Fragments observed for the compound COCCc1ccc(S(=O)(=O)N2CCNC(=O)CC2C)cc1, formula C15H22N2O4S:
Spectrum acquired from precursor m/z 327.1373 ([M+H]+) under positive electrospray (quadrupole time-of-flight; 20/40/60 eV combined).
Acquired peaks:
<peaks>
[69.034,23%] <C4H5O+>
[77.039,18%] <C6H5+>
[103.055,38%] <C8H7+>
[112.076,43%] <C6H10NO+>
[135.081,36%] <C9H11O+>
[199.043,21%] <C9H11O3S+>
[242.085,26%] <C11H16NO3S+>
[259.112,79%] <C11H19N2O3S+>
[285.128,30%] <C13H21N2O3S+>
[327.138,100%] <C15H23N2O4S+>
</peaks>
